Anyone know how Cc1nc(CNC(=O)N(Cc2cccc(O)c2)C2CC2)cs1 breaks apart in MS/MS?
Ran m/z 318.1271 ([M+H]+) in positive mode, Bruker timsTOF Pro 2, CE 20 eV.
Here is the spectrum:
+++, 30-100% at m/z 164.108 [C10H14NO+], 155.028 [C6H7N2OS+], 112.022 [C5H6NS+], 107.050 [C7H7O+].
++, 5-30% at m/z 318.127 [C16H20N3O2S+].
+, 0-5% at m/z 235.090, 218.064, 157.024.
CCS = 172.6
